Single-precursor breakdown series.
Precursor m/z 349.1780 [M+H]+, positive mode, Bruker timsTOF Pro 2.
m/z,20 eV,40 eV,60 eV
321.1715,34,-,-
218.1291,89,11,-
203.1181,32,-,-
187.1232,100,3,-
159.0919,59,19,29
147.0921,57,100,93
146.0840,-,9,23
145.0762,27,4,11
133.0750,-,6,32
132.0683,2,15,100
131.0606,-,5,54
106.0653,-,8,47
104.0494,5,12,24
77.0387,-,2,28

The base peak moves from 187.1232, C12H15N2+, at the lowest energy to 132.0683, C8H8N2+, at the highest.
1. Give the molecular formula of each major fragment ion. 203.1181 C12H15N2O+; 187.1232 C12H15N2+; 159.0919 C10H11N2+; 147.0921 C9H11N2+; 146.0840 C9H10N2+; 145.0762 C9H9N2+; 132.0683 C8H8N2+; 131.0606 C8H7N2+
2. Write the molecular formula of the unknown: C19H20N6O
3. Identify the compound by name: 1-(4-methyl-1,2,3,4-tetrahydroquinoxalin-1-yl)-2-(5-phenyl-2H-1,2,3,4-tetrazol-2-yl)propan-1-one
4. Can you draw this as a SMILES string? CC(C(=O)N1CCN(C)c2ccccc21)n1nnc(-c2ccccc2)n1
